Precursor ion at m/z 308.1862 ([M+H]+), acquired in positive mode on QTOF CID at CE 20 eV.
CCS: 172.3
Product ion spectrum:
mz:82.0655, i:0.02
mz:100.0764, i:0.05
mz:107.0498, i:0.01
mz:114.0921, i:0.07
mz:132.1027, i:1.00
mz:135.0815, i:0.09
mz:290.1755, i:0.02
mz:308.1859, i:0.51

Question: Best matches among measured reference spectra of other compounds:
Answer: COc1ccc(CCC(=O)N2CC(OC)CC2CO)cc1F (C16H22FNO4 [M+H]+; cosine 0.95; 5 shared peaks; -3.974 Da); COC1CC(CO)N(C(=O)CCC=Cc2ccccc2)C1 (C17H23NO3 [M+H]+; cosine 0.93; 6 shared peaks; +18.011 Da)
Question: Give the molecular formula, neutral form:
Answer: C17H25NO4
Question: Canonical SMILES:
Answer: CCOc1ccc(CCC(=O)N2CC(OC)CC2CO)cc1
